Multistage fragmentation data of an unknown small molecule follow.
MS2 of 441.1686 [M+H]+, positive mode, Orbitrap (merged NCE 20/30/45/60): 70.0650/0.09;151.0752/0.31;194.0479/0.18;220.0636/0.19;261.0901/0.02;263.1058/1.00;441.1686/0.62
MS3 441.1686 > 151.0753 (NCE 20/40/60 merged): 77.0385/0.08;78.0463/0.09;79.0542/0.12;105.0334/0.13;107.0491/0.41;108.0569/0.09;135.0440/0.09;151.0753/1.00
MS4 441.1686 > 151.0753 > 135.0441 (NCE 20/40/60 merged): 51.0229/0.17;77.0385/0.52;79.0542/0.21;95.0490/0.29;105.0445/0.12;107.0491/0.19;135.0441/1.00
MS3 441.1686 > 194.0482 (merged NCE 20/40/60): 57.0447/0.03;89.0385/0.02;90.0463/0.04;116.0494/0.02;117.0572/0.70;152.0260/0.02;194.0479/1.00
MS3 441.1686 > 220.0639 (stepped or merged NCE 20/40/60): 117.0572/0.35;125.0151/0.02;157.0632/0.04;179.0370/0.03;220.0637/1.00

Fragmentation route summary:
C23H26ClN4O3+ -(C14H15ClN4O)-> C9H11O2+ -(CH4)-> C8H7O2+
C23H26ClN4O3+ -(C14H17NO3)-> C9H9ClN3+
C23H26ClN4O3+ -(C12H15NO3)-> C11H11ClN3+
- Which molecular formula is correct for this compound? C23H25ClN4O3
- SMILES: COc1ccc(CC(=O)N2CCN(c3nccn3-c3cccc(Cl)c3)CC2)cc1OC
